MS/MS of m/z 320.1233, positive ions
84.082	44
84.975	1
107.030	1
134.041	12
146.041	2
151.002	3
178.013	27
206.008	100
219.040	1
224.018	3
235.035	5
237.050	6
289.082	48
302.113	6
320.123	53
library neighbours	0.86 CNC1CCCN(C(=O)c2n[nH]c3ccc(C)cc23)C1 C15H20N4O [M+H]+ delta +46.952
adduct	[M+H]+
formula	C16H18FN3OS
fragments	289.082 C15H14FN2OS+, 206.008 C10H5FNOS+, 84.082 C5H10N+
neutral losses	CH5N (methylamine) to 289.082
name	1-[2-(2-fluorophenyl)-1,3-thiazole-4-carbonyl]-N-methylpiperidin-3-amine
smiles	c1ccc(-c2nc(C(=O)N3CCCC(NC)C3)cs2)c(F)c1
instrument	Bruker timsTOF Pro 2
collision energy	20/40/60 eV combined
ccs	169.7
